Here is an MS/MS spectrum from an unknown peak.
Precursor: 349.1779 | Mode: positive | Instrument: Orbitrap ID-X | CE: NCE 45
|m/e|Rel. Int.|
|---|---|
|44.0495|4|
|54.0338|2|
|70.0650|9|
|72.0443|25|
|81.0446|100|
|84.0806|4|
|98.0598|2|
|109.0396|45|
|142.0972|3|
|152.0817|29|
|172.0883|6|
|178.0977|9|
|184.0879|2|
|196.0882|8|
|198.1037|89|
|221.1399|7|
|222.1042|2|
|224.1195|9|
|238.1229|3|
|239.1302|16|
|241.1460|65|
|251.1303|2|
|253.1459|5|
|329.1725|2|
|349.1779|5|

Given [M+H]+, one obtains M = 349.1779 - 1.0073 = 348.1706 Da.
Of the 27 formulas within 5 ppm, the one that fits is C16H21FN6O2 (-1.1 ppm, RDBE 9).
With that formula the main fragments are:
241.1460 C11H18FN4O+, loss of C5H4N2O
239.1302 C11H16FN4O+, loss of C5H6N2O
224.1195 C11H15FN3O+, loss of C5H7N3O
198.1037 C9H13FN3O+, loss of C7H9N3O
152.0817 C7H10N3O+, loss of C9H12FN3O
109.0396 C5H5N2O+, loss of C11H17FN4O
81.0446 C4H5N2+, loss of C12H17FN4O2
72.0443 C3H6NO+, loss of C13H16FN5O
70.0650 C4H8N+, loss of C12H14FN5O2
Substructures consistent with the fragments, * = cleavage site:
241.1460 *N1CCN(c2nc(C(C)C)c(F)c(=O)[nH]2)CC1
239.1302 *N1CCN(c2nc(C(C)C)c(F)c(=O)[nH]2)CC1
224.1195 *CCN(CC*)c1nc(C(C)C)c(F)c(=O)[nH]1
109.0396 *C(=O)Cn1cccn1
Our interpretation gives 5-fluoro-6-(propan-2-yl)-2-{4-[2-(1H-pyrazol-1-yl)acetyl]piperazin-1-yl}-3,4-dihydropyrimidin-4-one (C16H21FN6O2): CC(C)c1nc(N2CCN(C(=O)Cn3cccn3)CC2)[nH]c(=O)c1F
